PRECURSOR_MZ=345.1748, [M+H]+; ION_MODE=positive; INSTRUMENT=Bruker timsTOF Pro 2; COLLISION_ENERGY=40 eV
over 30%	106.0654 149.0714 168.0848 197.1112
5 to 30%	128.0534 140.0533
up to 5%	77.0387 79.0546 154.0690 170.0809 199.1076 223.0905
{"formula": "C18H24N4OS", "smiles": "C1(c2nc(CC)cs2)CCCN(C(=O)NCc2ncccc2C)C1"}
